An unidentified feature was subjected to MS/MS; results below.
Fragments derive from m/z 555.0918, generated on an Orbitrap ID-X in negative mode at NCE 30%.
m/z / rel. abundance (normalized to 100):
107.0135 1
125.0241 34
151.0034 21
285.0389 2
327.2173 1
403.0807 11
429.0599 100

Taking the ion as [M-H]-, the neutral mass is 555.0918 + 1.0073 = 556.0991 Da.
423 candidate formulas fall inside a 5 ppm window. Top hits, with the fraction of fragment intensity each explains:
C23H17FN6O10 +0.1 ppm, 99%
C19H28Cl2FN6O4PS -0.1 ppm, 100%
C29H23F3O4S2 +0.2 ppm, 99%
C27H12N10O5 -0.2 ppm, 99%
C30H20O11 -2.7 ppm, 99%
Coverage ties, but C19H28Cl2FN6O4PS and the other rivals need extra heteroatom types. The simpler C30H20O11 is right (-2.7 ppm; RDBE 21).
How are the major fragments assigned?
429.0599 C24H13O8-, loss of C6H6O3
403.0807 C23H15O7-, loss of C7H4O4
151.0034 C7H3O4-, loss of C23H16O7; flavonoid A-ring RDA ion (1,3A-)
125.0241 C6H5O3-, loss of C24H14O8
Fragmentation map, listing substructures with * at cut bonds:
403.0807 *C(c1ccc(O)c(O)c1)C(*)c1c(O)cc(O)c2c(=O)cc(-c3ccc(O)cc3)oc12
151.0034 *Oc1cc(O)cc(O)c1C(*)=O
125.0241 *Oc1cc(O)cc(O)c1*
Result: 3'-Hydroxy-Volkensiflavon | C30H20O11 | O=C1c2c(O)cc(O)cc2OC(c2ccc(O)c(O)c2)C1c1c(O)cc(O)c2c(=O)cc(-c3ccc(O)cc3)oc12
Natural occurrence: Garcinia nervosa
